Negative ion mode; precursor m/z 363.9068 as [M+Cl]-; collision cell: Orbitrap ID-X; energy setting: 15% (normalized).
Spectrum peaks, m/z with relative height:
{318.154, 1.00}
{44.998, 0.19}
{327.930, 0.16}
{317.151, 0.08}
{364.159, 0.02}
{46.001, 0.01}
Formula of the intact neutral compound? C11H8INOS.
